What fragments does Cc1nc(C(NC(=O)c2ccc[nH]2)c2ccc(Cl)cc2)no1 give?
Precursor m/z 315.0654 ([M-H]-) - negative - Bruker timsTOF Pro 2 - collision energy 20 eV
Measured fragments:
large [above 30% of base peak]:
83.025 [C3H3N2O-] 109.042 195.031 222.043 [C10H9ClN3O-] 231.036
medium [5-30%]:
109.039 [C5H5N2O-] 201.022 231.031 246.054 [C14H6N4O-] 255.043 [C13H8ClN4-] 256.028 315.064 [C15H12ClN4O2-]
